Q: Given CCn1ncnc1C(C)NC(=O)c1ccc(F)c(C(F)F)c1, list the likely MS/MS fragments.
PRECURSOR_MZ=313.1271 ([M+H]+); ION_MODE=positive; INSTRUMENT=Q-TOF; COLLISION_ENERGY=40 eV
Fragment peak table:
70.0406 <2> C2H4N3+
96.0562 <45> C4H6N3+
98.0721 <3> C4H8N3+
124.0875 <9>
145.0265 <24> C7H4F3+
173.0213 <100> C8H4F3O+
Ion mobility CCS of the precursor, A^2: 173.3
